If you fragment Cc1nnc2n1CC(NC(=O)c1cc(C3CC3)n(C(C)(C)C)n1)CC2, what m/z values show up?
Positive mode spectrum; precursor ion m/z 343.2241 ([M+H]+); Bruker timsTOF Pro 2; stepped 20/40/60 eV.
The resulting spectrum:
77.0396	5
110.0719	2
135.0562	40
136.0877	39
153.1142	14
154.0981	4
179.0939	2
287.1624	87
343.2249	100
